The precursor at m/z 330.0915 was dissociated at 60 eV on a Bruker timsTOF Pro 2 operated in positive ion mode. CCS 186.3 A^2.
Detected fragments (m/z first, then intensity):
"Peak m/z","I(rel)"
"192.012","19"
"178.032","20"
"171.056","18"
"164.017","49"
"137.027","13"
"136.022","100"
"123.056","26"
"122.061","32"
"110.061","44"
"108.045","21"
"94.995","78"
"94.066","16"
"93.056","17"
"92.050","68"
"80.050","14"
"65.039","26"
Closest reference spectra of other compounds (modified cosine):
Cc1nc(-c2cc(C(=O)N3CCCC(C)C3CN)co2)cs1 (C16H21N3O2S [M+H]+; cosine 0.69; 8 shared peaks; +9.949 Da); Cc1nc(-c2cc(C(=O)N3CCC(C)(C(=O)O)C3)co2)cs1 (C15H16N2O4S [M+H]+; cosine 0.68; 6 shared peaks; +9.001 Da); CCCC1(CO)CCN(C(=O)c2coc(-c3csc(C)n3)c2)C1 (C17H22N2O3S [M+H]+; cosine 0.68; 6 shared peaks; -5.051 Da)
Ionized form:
[M+H]+
Uncharged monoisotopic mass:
329.0834
Which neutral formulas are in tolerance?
C16H15N3O3S (+2.5 ppm), C9H15F3N5O3P (-6.8 ppm), C13H11N7O4 (-9.2 ppm); 72 CHNOPSFCl formulas within 10 ppm
Top-ranked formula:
C16H15N3O3S
functional_groups:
amide; methoxy; pyridine; furan; thiazole
SMILES:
n1c(-c2cc(C(=O)NCc3cnccc3OC)co2)csc1C
What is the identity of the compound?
N-[(4-methoxypyridin-3-yl)methyl]-5-(2-methyl-1,3-thiazol-4-yl)furan-3-carboxamide
